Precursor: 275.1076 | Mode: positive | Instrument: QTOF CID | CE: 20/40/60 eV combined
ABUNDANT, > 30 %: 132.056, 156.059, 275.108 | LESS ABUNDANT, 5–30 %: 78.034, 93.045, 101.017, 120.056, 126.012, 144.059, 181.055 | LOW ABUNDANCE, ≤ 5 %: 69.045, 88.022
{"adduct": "[M+H]+", "neutral_mass": "274.1001", "fragments": "156.059 C6H10N3S+, 144.059 C5H10N3S+, 132.056 C7H6N3+, 126.012 C4H4N3S+, 120.056 C6H6N3+, 101.017 C3H5N2S+", "formula": "C12H14N6S", "groups": "aniline nitrogen; pyridine", "smiles": "CCc1nsc(N(C)Cc2nnc3ccccn23)n1", "name": "3-ethyl-N-methyl-N-({[1,2,4]triazolo[4,3-a]pyridin-3-yl}methyl)-1,2,4-thiadiazol-5-amine"}
